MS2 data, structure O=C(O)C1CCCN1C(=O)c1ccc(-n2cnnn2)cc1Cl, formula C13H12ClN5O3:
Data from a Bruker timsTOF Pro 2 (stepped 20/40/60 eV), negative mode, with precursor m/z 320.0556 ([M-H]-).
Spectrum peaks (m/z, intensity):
# STRONG [above 30% of base peak]
248.0594 149.9993 116.0379 212.0830
# MEDIUM [5-30%]
184.0511 115.0300 179.0133 320.0543
